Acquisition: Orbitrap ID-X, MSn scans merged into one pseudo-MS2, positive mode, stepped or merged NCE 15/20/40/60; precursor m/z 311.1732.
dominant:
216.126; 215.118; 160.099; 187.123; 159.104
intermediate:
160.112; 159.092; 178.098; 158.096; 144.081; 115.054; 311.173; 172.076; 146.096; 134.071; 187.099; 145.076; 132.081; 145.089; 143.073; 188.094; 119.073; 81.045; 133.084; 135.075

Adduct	[M]+
Formula	C17H21N5O
Groups	amide, aniline nitrogen, benzene ring
Smiles	CN(C)c1ccc(C2(C(=O)N3CC(n4cncn4)C3)CC2)cc1
Name	N,N-dimethyl-4-{1-[3-(1H-1,2,4-triazol-1-yl)azetidine-1-carbonyl]cyclopropyl}aniline
